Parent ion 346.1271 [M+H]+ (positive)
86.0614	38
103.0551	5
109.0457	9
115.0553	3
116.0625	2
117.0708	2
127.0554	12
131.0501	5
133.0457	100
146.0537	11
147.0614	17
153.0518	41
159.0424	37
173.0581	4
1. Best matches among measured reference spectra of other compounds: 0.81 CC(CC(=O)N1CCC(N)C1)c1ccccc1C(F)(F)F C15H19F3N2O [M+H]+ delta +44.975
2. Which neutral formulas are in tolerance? C9H18F3N7O2S (+1.0 ppm), C12H20N5O5P (-1.1 ppm), C16H18F3NO4 (+3.0 ppm), C10H19F3N5O3P (+6.0 ppm), C13H19N3O8 (+7.6 ppm); 67 CHNOPSFCl formulas within 10 ppm
3. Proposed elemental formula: C16H18F3NO4
4. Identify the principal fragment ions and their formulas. 173.0581 C9H8F3+; 159.0424 C8H6F3+; 86.0614 C4H8NO+
5. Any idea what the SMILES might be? C(=O)(O)C1COCCN1C(=O)CC(C)c1ccccc1C(F)(F)F
6. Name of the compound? 4-{3-[2-(trifluoromethyl)phenyl]butanoyl}morpholine-3-carboxylic acid
7. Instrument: Bruker timsTOF Pro 2
8. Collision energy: 60 eV
9. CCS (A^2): 170.5
